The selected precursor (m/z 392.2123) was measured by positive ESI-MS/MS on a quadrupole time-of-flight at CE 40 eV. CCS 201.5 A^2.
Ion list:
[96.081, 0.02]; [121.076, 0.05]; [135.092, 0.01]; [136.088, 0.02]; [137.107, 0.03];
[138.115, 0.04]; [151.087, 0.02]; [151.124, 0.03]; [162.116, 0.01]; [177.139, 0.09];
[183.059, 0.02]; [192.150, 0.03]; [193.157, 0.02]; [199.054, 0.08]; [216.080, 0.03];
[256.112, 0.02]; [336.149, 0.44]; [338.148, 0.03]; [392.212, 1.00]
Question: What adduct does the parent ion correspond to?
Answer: [M+H]+
Question: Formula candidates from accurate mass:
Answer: C19H29N5O2S (+2.1 ppm), C15H29N5O7 (-4.3 ppm), C11H30FN7O5S (+9.5 ppm); 62 CHNOPSFCl formulas within 10 ppm
Question: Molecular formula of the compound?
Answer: C19H29N5O2S
Question: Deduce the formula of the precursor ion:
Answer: C19H30N5O2S+
Question: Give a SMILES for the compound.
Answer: CC1CCCc2nc(S(=O)(=O)NC3CCc4nc(C(C)(C)C)cn4C3)cn21
